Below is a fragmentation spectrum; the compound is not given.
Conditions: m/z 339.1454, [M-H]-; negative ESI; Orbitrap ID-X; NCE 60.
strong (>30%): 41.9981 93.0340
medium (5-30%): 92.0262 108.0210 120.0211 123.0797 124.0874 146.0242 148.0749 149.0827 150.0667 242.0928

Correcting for [M-H]-, the parent compound comes out at 339.1454 + 1.0073 = 340.1527 Da.
Of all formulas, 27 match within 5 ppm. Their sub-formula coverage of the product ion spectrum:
C13H21ClN8O 0.0 ppm, 89%
C12H21N8O2P +0.5 ppm, 100%
C11H17FN10O2 +2.0 ppm, 100%
C18H20N4O3 -2.5 ppm, 100%
C9H22FN8O3P -2.9 ppm, 97%
Candidate C18H20N4O3 preferred (-2.5 ppm, RDBE 11); candidates such as C12H21N8O2P achieve the same coverage only with more heteroatom kinds.
Observed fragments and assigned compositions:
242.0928 C13H12N3O2-, loss of C5H7NO
150.0667 C7H8N3O-, loss of C11H11NO2
148.0749 C7H8N4-, loss of C11H11O3
124.0874 C6H10N3-, loss of C12H9NO3
123.0797 C6H9N3-, loss of C12H10NO3
93.0340 C6H5O-, loss of C12H14N4O2
41.9981 CNO-, loss of C17H19N3O2; cyanate
These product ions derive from C#CCCOc1ccc(C(=O)Nc2c(C(N)=O)n[nH]c2C(C)C)cc1, molecular formula C18H20N4O3.
Isomeric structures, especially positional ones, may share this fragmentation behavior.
